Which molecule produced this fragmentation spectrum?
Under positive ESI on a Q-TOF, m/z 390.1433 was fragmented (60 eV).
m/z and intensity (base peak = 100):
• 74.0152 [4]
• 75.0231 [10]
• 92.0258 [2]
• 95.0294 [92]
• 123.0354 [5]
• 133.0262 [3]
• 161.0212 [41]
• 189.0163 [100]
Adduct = [M+H]+
Neutral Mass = 389.1351
Precursor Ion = C20H19F3N3O2+
Fragments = 189.0163 C8H4F3O2+, 161.0212 C7H4F3O+, 75.0231 C6H3+
Formula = C20H18F3N3O2
Rdbe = 12
Groups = amide, aniline nitrogen, nitrile, benzene ring, trifluoromethyl
Name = 2-{4-[4-(trifluoromethoxy)benzoyl]-1,4-diazepan-1-yl}benzonitrile
Smiles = N#Cc1ccccc1N1CCCN(C(=O)c2ccc(OC(F)(F)F)cc2)CC1
